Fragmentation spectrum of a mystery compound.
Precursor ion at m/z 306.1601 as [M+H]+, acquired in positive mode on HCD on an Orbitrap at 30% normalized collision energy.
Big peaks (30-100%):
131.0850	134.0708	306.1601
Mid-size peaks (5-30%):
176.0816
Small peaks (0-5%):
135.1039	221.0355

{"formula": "C19H19N3O", "smiles": "c1ccc(C)c(-c2noc(CC3CCCc4ccccc43)n2)n1"}
